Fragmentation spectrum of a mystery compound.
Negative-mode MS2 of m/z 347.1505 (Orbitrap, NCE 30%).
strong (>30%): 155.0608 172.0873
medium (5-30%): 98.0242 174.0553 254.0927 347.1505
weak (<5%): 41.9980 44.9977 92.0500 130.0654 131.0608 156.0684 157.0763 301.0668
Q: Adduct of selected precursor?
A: [M-H]-
Q: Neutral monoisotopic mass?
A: 348.1586
Q: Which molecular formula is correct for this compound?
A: C20H20N4O2
Q: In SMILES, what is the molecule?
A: c12ccccc1c(C=NNC(=O)CCC(=O)Nc1ccccc1)c(C)[nH]2
Q: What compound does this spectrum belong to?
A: 4-{2-[(2-methyl-1H-indol-3-yl)methylene]hydrazino}-4-oxo-N-phenylbutanamide
